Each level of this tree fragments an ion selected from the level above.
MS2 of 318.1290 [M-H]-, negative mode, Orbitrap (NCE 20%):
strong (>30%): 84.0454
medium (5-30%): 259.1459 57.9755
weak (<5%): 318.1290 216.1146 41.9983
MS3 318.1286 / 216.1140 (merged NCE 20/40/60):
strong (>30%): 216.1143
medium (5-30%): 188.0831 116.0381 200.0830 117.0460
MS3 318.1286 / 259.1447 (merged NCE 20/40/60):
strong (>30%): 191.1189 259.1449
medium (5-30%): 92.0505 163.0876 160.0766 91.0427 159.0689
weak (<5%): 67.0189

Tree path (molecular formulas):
C16H20N3O2S-, minus CHNS gives C15H19N2O2-
Identify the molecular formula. C16H21N3O2S. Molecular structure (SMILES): c1ccc(C(=O)N(CC)CC)cc1NC(=S)NC(=O)C1CC1.
